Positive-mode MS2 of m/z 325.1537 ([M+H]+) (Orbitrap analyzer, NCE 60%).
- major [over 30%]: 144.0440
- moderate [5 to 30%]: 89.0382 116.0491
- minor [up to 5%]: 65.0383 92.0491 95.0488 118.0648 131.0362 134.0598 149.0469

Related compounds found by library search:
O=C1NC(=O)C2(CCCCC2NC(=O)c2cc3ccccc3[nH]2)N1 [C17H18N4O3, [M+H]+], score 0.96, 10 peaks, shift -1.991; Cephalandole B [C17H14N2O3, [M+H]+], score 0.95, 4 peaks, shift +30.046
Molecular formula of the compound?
C19H20N2O3
Candidate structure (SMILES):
c1cccc2[nH]c(C(=O)NCC(OC)c3cccc(OC)c3)cc12
